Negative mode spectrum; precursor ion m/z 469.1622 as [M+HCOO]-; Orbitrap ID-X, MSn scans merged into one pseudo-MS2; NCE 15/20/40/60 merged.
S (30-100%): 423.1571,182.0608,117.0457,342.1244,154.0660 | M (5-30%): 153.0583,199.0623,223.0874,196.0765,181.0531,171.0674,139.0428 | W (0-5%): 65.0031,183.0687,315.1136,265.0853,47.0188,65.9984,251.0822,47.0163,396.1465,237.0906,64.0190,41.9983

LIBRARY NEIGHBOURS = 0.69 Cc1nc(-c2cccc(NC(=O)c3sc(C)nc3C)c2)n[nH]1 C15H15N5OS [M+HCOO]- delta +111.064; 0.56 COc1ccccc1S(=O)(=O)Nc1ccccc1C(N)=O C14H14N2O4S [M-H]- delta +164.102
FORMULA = C24H20N6O2
GROUPS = amide, benzene ring, pyridine
SMILES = Cc1ccc(-c2cc(C(=O)NCc3nncn3-c3ccccc3)c3c(C)noc3n2)cc1
